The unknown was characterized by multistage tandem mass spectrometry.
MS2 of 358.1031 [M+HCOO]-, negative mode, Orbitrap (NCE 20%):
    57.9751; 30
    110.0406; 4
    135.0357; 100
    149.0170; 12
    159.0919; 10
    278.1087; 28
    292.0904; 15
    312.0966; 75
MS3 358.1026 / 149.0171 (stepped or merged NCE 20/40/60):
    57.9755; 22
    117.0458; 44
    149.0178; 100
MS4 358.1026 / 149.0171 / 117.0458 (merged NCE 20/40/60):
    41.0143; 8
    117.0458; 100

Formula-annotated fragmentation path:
C18H17FN3O2S-, minus C11H12FNO2 gives C7H5N2S-, minus S gives C7H5N2-
FORMULA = C17H16FN3S
NAME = 1-(2-fluorophenyl)-3-[2-(1H-indol-3-yl)ethyl]thiourea
SMILES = c1cccc2[nH]cc(CCNC(=S)Nc3ccccc3F)c12
